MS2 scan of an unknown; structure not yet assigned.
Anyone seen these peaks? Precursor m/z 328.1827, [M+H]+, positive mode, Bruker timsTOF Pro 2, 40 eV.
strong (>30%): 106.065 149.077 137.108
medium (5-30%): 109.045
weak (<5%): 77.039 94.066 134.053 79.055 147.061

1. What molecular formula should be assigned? C19H22FN3O
2. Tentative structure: Cc1ccc(CN(C)C(=O)NC2CCCc3cc(F)ccc32)nc1
3. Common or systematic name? 1-(6-fluoro-1,2,3,4-tetrahydronaphthalen-1-yl)-3-methyl-3-[(5-methylpyridin-2-yl)methyl]urea
